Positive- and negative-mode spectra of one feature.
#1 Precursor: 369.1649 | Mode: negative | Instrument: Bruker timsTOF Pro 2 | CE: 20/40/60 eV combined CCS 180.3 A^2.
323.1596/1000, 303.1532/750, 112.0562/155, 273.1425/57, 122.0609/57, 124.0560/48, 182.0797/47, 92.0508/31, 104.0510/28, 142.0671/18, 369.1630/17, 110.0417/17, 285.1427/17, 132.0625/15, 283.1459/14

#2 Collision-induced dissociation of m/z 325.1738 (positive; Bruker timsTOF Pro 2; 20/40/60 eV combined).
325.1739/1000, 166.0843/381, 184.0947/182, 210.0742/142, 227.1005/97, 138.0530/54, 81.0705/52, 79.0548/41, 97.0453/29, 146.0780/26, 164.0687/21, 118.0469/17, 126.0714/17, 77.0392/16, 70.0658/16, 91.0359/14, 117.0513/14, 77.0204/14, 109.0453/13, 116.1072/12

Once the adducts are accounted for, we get 324.1667 from 369.1649 as [M+HCOO]-, 324.1665 from 325.1738 as [M+H]+.
Question: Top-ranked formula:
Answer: C14H23F3N2O3
Question: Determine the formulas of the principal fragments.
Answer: from the [M+HCOO]- precursor, 323.1596 C14H22F3N2O3-, 273.1425 C13H19F2N2O2-, 182.0797 C7H11F3NO-, 122.0609 C7H8NO-, 92.0508 C6H6N-
Question: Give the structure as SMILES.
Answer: CCC1OCCC1NC(=O)N1CCC(C(F)(F)F)C(CO)C1
